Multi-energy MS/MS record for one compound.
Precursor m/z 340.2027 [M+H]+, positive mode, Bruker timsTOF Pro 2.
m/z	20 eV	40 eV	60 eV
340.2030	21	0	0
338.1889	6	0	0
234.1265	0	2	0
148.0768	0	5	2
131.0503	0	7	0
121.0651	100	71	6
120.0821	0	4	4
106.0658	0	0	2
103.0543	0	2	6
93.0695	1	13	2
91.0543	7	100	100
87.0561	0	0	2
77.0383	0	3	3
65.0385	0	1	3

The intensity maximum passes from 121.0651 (C8H9O+) at low energy to 91.0543 (C7H7+) at high energy.
Question: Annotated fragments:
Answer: 121.0651 C8H9O+; 93.0695 C7H9+; 91.0543 C7H7+
Question: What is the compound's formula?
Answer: C20H25N3O2
Question: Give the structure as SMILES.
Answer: CCN1C(=O)CC(CNCc2ccccc2OC)C1c1cccnc1
